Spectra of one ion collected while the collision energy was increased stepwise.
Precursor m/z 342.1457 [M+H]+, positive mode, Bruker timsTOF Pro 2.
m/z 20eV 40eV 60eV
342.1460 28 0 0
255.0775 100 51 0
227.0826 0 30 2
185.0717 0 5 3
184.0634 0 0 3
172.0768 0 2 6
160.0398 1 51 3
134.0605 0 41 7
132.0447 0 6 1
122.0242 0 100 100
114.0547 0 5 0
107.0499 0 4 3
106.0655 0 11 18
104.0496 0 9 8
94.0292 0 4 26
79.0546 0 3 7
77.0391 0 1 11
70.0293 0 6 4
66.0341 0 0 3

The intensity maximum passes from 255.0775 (C14H11N2O3+) at low energy to 122.0242 (C6H4NO2+) at high energy.
{"formula": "C18H19N3O4", "smiles": "Cc1c(NC(=O)c2ccc(O)nc2)cccc1C(=O)N1CCOCC1"}
